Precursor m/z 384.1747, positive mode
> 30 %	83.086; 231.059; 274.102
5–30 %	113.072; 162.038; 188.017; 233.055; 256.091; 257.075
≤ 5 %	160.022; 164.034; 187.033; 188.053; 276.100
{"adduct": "[M+H]+", "formula": "C21H25N3O2S", "rdbe": "11", "smiles": "O=C(c1nc(-c2ccccc2)cs1)N1CCN(C(=O)C2CCCCC2)CC1", "instrument": "Bruker timsTOF Pro 2", "collision_energy": "40 eV", "ccs": "189.9"}
